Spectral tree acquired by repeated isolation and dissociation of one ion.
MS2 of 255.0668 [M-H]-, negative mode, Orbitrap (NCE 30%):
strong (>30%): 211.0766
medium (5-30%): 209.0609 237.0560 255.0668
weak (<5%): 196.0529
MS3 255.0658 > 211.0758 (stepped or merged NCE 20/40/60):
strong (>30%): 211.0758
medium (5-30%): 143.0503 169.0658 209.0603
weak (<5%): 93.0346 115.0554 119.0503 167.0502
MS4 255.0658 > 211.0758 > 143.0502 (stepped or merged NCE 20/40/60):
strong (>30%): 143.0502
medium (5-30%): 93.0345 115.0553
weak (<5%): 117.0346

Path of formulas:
C15H11O4- -(CO2)-> C14H11O2-
formula: C15H12O4
np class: Shikimates and Phenylpropanoids; Coumarins; Isocoumarins
smiles: O=C1OC(c2ccc(O)cc2)Cc2cccc(O)c21
name: Hydrangenol
reported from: Hydrangea macrophylla, Hydrangea serrata, Hydrangea febrifuga and 1 more
